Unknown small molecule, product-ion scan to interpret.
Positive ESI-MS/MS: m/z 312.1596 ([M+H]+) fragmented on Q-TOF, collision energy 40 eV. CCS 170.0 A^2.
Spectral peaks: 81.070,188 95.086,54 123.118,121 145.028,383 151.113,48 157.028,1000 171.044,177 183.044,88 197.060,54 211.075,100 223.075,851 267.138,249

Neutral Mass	311.1513
Precursor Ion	C14H23ClN5O+
Fragments	267.138 C13H20ClN4+; 223.075 C10H12ClN4+; 211.075 C9H12ClN4+; 171.044 C6H8ClN4+; 157.028 C5H6ClN4+; 145.028 C4H6ClN4+; 123.118 C9H15+; 81.070 C6H9+
Neutral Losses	CH3NO (formamide (or NH3 + CO)) to 267.138
Formula	C14H22ClN5O
Rdbe	6
Groups	amide, aniline nitrogen, piperidine, pyrimidine, aryl chloride
Smiles	c1(N2CCCC(CC(C)(C)C(N)=O)C2)ncnc(N)c1Cl
